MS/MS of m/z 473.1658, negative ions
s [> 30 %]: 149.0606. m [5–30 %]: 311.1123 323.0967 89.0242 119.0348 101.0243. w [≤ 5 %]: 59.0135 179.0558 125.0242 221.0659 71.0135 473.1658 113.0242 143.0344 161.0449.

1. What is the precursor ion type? [M-H]-
2. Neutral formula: C21H30O12
3. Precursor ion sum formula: C21H29O12-
4. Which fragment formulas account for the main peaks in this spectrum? 311.1123 C15H19O7-, 149.0606 C9H9O2-, 119.0348 C4H7O4-, 101.0243 C4H5O3-, 89.0242 C3H5O3-
5. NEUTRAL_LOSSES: C6H10O5 (an anhydrohexose) to 311.1123
6. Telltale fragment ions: 113.0242 = hexuronic-acid or hexose ring fragment; 59.0135 = acetate or sugar cross-ring ion
7. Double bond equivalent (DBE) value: 7
8. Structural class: Carbohydrates and carbohydrate conjugates
9. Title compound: 3,4-Dihydroxyallylbenzene 3,4-di-O-glucoside
10. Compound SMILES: C=CCc1ccc(OC2OC(CO)C(O)C(O)C2O)c(OC2OC(CO)C(O)C(O)C2O)c1
11. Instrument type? Orbitrap ID-X
12. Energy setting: NCE 20
